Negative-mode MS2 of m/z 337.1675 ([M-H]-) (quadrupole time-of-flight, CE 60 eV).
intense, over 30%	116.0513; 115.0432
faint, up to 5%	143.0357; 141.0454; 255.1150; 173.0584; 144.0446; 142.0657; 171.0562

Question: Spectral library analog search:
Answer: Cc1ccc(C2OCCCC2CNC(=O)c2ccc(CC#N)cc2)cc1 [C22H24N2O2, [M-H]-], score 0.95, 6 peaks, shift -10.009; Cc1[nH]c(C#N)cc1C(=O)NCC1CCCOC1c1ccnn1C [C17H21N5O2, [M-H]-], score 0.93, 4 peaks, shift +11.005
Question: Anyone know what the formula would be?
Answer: C19H22N4O2
Question: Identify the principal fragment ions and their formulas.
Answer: 116.0513 C8H6N-, 115.0432 C8H5N-
Question: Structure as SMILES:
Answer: C(=O)(c1cc2ccccc2[nH]1)N1CC(COC)C(c2cnn(C)c2)C1
